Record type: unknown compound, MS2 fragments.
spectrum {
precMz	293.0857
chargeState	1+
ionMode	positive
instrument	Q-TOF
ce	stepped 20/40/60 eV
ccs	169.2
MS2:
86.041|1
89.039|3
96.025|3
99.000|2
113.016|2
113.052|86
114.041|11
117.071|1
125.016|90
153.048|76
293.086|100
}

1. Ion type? [M+H]+
2. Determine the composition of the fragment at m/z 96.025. C5H3FN+
3. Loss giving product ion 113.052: C10H9ClO
4. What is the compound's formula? C15H14ClFN2O
5. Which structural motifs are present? amide; benzene ring; pyridine; aryl fluoride; aryl chloride
6. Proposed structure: CC(C)(C(=O)Nc1ccncc1F)c1ccc(Cl)cc1
